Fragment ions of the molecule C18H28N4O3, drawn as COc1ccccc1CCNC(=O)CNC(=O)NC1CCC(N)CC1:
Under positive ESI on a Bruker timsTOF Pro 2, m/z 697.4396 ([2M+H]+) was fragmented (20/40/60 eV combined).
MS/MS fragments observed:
135.079  5%;
141.104  5%;
152.107  11%;
209.129  100%;
349.224  36%
